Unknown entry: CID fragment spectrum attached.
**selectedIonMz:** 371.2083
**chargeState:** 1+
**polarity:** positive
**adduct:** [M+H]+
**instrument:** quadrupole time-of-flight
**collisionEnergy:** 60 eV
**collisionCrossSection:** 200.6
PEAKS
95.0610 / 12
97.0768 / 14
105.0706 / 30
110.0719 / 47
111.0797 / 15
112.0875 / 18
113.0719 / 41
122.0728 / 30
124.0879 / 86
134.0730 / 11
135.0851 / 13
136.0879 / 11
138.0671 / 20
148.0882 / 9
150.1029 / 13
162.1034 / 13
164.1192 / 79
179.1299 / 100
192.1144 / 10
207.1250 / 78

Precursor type [M+H]+; M(neutral) = 371.2083 - 1.0073 = 370.2010 Da.
Even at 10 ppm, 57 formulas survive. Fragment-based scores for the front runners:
C13H26N10OS -0.4 ppm, 100%
C20H26N4O3 +1.4 ppm, 98%
C17H27FN4O4 -1.6 ppm, 98%
Result: C20H26N4O3 (+1.4 ppm, RDBE 10). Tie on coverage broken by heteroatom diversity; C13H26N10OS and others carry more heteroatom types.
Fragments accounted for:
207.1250 C10H15N4O+, loss of C10H12O2
179.1299 C9H15N4+, loss of C11H12O3
164.1192 C9H14N3+, loss of C11H13NO3
124.0879 C6H10N3+, loss of C14H17NO3
110.0719 C5H8N3+, loss of C15H19NO3
Substructures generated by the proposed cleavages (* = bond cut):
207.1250 *NC1CCCN(c2cc(C)nn2C)C1=O
124.0879 *CN(*)c1cc(C)nn1C
110.0719 *N(*)c1cc(C)nn1C
Compound: Cc1cc(N2CCCC(NC(=O)COc3ccc(C)c(C)c3)C2=O)n(C)n1; Formula: C20H26N4O3
